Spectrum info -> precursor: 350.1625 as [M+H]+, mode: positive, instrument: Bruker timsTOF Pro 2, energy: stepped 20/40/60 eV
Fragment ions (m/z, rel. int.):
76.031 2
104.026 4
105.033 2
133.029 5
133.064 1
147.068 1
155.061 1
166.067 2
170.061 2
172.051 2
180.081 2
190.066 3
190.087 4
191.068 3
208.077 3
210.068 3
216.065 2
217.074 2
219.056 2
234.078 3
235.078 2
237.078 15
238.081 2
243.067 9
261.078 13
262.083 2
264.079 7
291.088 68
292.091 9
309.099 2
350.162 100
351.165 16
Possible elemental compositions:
C8H22ClF2N9O2 (-0.2 ppm), C19H19N5O2 (+3.9 ppm), C15H25ClFN3O3 (-4.7 ppm), C19H27NOS2 (+5.2 ppm), C16H29ClNO3P (-6.1 ppm); 51 CHNOPSFCl formulas within 10 ppm
Give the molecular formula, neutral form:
C19H19N5O2
Main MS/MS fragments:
291.088 C16H11N4O2+; 261.078 C15H9N4O+; 243.067 C15H7N4+; 190.087 C11H12NO2+; 133.029 C8H5O2+
Ring/double-bond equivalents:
13
Annotation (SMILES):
CCN(C)C(=O)c1cccc(C(=O)Nc2cccc(-n3cnnc3)c2)c1
